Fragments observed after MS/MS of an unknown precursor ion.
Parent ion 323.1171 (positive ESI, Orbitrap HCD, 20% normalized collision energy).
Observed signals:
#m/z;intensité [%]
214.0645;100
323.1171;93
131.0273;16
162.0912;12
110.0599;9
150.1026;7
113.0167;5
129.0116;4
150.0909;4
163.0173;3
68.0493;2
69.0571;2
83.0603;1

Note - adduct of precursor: [M+H]+
Composition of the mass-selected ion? C14H19N4O3S+
Formula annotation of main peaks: 214.0645 C8H12N3O2S+; 162.0912 C10H12NO+; 110.0599 C6H8NO+
What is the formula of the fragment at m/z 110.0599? C6H8NO+
Name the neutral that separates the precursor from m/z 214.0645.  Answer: C6H7NO
Which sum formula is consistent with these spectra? C14H18N4O3S
Write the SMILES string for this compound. c1(C)ccc(OC2CCN(S(=O)(=O)c3cn(C)cn3)C2)nc1
